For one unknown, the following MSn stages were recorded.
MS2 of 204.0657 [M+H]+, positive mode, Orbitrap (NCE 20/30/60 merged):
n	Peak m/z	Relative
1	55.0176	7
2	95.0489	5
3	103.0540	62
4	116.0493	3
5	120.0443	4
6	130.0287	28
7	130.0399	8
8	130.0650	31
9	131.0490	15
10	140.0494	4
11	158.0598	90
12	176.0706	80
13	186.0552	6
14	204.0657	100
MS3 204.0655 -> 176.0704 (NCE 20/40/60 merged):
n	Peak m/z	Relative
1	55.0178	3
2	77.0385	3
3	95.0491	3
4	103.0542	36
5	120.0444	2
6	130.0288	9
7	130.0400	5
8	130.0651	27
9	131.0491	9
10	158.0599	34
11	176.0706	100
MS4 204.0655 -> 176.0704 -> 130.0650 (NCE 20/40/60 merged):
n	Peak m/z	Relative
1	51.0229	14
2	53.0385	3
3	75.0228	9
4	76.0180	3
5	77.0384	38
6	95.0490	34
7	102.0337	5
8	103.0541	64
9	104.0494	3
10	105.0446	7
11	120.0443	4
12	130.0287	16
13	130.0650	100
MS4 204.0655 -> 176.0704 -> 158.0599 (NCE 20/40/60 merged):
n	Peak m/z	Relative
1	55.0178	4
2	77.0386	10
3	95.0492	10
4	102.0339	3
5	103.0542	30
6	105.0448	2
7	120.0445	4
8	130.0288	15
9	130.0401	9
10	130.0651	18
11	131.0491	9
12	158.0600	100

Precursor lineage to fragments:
C11H10NO3+ -(CO)-> C10H10NO2+ -(CH2O2)-> C9H8N+
C11H10NO3+ -(CO)-> C10H10NO2+ -(H2O)-> C10H8NO+
1. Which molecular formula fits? C11H9NO3
2. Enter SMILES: c1(C)c(C(=O)O)[nH]c(=O)c2ccccc12
3. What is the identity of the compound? 4-Methyl-1-oxo-1,2-dihydroisoquinoline-3-carboxylic acid
